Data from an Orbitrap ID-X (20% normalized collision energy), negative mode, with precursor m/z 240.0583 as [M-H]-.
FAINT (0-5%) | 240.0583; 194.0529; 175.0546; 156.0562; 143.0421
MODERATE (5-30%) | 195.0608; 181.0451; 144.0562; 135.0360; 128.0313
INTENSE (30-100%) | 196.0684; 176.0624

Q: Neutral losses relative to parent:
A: CO2 (carbon dioxide) to 196.0684
Q: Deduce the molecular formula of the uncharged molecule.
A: C10H9F2N3O2
Q: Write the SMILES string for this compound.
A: Cc1nn(CC(=O)O)c2nc(C(F)F)ccc12
